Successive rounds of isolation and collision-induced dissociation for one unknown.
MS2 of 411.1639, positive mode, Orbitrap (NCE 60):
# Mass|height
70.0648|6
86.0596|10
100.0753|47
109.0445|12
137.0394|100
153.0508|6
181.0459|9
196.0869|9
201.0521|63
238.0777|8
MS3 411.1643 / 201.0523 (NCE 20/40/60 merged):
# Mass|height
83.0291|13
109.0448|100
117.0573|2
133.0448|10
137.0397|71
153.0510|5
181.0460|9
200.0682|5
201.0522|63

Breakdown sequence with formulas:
C19H22F3N4O3+, minus C9H14N4O2 gives C10H8F3O+
ADDUCT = [M+H]+
FORMULA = C19H21F3N4O3
SMILES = O=C(Nc1ccn(CC(=O)N2CCOCC2)n1)c1ccccc1CCC(F)(F)F
